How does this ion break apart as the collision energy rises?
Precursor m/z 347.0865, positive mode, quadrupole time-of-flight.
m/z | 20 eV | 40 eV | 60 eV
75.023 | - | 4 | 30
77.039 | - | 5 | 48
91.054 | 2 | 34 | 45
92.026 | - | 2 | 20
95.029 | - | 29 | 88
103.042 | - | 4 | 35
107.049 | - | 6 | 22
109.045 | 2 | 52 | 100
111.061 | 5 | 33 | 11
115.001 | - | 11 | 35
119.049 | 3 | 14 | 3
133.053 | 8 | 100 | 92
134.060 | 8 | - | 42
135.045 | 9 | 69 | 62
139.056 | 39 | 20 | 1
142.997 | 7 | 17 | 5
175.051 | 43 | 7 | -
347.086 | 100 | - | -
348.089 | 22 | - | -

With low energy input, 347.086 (C17H16FN2O3S+) is the prominent product ion; with high energy input, 109.045 (C7H6F+) is.
ADDUCT	[M+H]+
FRAGMENTS	139.056 C8H8FO+; 119.049 C8H7O+; 111.061 C7H8F+; 109.045 C7H6F+; 107.049 C7H7O+; 95.029 C6H4F+; 92.026 C6H4O+; 91.054 C7H7+
FORMULA	C17H15FN2O3S
NAME	2-{[2-(4-fluorophenoxy)ethyl]sulfanyl}-5-(4-methoxyphenyl)-1,3,4-oxadiazole
SMILES	COc1ccc(-c2nnc(SCCOc3ccc(F)cc3)o2)cc1
